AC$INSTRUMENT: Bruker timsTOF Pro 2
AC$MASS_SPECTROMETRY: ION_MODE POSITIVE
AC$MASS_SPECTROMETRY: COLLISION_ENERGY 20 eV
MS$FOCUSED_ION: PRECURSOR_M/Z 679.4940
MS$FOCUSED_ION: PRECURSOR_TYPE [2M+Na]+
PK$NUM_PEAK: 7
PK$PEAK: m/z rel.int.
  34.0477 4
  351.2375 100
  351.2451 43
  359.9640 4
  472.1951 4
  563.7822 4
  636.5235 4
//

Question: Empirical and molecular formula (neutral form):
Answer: C21H32N2O
Question: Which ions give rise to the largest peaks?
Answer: 351.2375 C21H32N2NaO+
